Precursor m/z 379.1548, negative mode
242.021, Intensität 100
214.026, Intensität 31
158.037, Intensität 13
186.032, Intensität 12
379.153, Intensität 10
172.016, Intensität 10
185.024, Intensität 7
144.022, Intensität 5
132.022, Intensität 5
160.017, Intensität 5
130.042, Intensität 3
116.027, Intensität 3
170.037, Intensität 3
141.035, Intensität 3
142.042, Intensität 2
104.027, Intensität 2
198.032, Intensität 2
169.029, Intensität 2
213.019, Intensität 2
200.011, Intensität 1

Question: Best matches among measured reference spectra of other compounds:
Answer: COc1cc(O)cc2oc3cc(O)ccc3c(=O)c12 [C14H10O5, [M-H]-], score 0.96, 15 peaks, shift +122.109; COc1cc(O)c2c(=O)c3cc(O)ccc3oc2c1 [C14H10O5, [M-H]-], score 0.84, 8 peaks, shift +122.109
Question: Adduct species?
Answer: [M-H]-
Question: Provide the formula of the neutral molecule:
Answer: C23H24O5
Question: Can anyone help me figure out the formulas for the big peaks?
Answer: 242.021 C13H6O5-; 214.026 C12H6O4-
Question: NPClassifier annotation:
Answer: Shikimates and Phenylpropanoids; Xanthones
Question: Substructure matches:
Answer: phenol, benzene ring, prenyl
Question: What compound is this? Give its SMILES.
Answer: CC(C)=CCCC(C)=CCOc1ccc2oc3cc(O)cc(O)c3c(=O)c2c1
Question: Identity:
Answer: 7-[(2E)-3,7-dimethylocta-2,6-dienoxy]-1,3-dihydroxyxanthen-9-one
Question: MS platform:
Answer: Orbitrap ID-X, MSn scans merged into one pseudo-MS2
Question: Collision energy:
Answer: stepped or merged NCE 20/30/40/60
